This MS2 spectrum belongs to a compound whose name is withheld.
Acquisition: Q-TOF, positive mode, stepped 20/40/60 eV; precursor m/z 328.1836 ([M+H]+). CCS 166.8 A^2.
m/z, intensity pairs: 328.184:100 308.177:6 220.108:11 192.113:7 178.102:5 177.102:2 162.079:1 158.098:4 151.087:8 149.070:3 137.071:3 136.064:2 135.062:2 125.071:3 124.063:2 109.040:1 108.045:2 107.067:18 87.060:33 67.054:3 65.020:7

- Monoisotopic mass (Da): 327.1758
- Deduce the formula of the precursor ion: C16H24F2N3O2+
- Annotated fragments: 220.108 C11H14N3O2+, 107.067 C5H9F2+, 87.060 C5H8F+
- What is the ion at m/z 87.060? C5H8F+
- What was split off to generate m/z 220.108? C5H10F2
- Chemical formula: C16H23F2N3O2
- Unsaturation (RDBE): 6
- Contained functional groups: amide, methoxy, pyridine, piperazine
- Best-matching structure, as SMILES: COc1ccc(N2CCN(C(=O)C(C)(C)C(C)(F)F)CC2)nc1
